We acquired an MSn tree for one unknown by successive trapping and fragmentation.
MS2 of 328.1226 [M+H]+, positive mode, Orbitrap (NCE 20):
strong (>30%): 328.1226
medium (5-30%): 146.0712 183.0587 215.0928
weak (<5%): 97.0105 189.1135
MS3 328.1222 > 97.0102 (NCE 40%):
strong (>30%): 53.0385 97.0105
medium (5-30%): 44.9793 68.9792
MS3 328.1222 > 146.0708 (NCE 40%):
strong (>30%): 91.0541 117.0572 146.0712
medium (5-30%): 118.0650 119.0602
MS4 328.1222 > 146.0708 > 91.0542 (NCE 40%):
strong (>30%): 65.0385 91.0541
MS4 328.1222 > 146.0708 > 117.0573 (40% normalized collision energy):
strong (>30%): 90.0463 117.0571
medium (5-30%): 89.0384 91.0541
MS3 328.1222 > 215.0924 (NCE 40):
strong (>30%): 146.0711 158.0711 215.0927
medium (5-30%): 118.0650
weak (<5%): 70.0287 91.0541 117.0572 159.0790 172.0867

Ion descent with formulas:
C16H18N5OS+ -(C11H13N5O)-> C5H5S+
C16H18N5OS+ -(C8H10N2OS)-> C8H8N3+ -(CHN3)-> C7H7+
C16H18N5OS+ -(C8H10N2OS)-> C8H8N3+ -(HN2)-> C8H7N+
C16H18N5OS+ -(C5H7NS)-> C11H11N4O+
Formula: C16H17N5OS
Smiles: O=C(NCCn1cc(-c2ccncc2)cn1)NCc1cccs1
Name: 3-{2-[4-(pyridin-4-yl)-1H-pyrazol-1-yl]ethyl}-1-[(thiophen-2-yl)methyl]urea
